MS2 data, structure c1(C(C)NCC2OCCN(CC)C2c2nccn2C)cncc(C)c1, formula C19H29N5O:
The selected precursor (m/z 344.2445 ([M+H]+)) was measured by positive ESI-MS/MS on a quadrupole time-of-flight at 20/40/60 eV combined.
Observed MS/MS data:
m/z 84.0806 ab 2 ann C5H10N+
m/z 93.0572 ab 2 ann C6H7N+
m/z 114.0917 ab 21 ann C6H12NO+
m/z 120.0812 ab 39 ann C8H10N+
m/z 121.0885 ab 36 ann C8H11N+
m/z 125.0712 ab 8 ann C6H9N2O+
m/z 126.0921 ab 14 ann C7H12NO+
m/z 132.0810 ab 3 ann C9H10N+
m/z 141.1029 ab 5 ann C7H13N2O+
m/z 149.1080 ab 100 ann C9H13N2+
m/z 262.1915 ab 3 ann C15H24N3O+
m/z 344.2458 ab 15 ann C19H30N5O+
CCS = 183.0
